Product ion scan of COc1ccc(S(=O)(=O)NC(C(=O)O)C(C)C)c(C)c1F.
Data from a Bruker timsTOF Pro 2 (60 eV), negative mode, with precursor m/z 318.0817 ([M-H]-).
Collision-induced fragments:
[63.963,3][O2S-] [89.040,38][C7H5-] [91.056,23][C7H7-] [93.035,9] [104.027,45][C7H4O-] [117.034,3][C8H5O-] [119.050,38][C8H7O-] [124.033,57][C7H5FO-] [139.044,100] [139.056,24][C8H8FO-] [140.029,2]
CCS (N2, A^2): 168.5
